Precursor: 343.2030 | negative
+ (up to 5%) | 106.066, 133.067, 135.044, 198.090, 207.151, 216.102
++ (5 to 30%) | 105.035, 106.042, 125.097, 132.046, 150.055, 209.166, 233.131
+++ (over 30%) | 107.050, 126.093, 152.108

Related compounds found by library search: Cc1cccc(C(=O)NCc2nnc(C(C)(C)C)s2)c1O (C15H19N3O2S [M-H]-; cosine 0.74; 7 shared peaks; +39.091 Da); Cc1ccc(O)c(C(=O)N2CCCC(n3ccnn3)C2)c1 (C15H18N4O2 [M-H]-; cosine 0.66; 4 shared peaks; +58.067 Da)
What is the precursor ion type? [M-H]-
Provide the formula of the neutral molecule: C20H28N2O3
How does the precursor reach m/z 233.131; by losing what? C7H10O
Which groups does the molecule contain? amide, phenol, benzene ring, piperidine
Tentative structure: Cc1ccc(O)c(C(=O)N2CCC(NC(=O)C3CCCCC3)CC2)c1
Which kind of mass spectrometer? Bruker timsTOF Pro 2
Which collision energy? 60 eV
Collision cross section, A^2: 187.5
